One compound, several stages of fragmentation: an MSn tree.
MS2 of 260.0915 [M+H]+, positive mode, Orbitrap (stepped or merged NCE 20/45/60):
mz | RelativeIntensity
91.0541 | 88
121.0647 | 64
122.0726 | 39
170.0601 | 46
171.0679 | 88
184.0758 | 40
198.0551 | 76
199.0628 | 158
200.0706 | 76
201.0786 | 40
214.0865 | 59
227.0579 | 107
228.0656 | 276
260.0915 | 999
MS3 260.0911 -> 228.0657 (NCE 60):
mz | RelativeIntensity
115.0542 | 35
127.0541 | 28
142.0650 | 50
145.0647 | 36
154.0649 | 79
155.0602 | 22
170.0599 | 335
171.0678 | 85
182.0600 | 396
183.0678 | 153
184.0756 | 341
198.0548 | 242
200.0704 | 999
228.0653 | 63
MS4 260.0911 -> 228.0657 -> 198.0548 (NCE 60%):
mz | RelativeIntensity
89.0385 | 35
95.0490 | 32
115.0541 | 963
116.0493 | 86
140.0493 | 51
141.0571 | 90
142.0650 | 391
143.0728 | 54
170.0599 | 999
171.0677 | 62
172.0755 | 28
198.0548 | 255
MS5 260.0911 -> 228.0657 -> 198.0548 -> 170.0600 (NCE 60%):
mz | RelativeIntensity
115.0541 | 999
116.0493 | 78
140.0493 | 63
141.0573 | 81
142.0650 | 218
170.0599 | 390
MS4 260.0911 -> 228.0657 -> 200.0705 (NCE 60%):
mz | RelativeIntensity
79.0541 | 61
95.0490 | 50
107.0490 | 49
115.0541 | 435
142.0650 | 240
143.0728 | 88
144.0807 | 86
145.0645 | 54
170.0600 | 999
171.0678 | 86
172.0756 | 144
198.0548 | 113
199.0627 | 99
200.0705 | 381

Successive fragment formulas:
C14H14NO4+ -(CH4O)-> C13H10NO3+ -(CH2O)-> C12H8NO2+ -(CO)-> C11H8NO+
C14H14NO4+ -(CH4O)-> C13H10NO3+ -(CO)-> C12H10NO2+
From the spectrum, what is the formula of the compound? C14H13NO4. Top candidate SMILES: COc1ccc(C)cc1-n1cc(C(=O)O)ccc1=O.
